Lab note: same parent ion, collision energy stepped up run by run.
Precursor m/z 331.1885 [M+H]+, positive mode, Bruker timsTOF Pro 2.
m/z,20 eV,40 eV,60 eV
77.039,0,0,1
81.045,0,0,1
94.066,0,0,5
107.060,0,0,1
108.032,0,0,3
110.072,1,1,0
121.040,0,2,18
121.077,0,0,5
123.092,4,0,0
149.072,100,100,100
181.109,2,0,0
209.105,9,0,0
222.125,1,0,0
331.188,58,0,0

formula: C16H22N6O2
smiles: COC1CC(c2nc(C)n[nH]2)N(C(=O)c2cnn3c2CCCC3)C1
